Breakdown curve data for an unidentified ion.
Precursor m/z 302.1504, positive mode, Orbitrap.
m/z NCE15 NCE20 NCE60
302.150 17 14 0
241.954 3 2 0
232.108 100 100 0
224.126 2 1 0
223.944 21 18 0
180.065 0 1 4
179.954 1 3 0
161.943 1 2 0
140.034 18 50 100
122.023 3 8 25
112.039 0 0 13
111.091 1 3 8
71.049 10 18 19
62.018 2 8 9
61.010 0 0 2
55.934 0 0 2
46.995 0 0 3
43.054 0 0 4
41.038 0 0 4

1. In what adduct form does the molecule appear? [M+H]+
2. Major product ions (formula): 232.108 C12H14N3O2+, 122.023 C6H4NO2+, 71.049 C4H7O+
3. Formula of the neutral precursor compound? C16H19N3O3
4. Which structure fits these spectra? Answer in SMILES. N#CC1CCN(C(=O)c2cccnc2OC2CCOC2)CC1
5. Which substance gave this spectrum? 1-[2-(oxolan-3-yloxy)pyridine-3-carbonyl]piperidine-4-carbonitrile
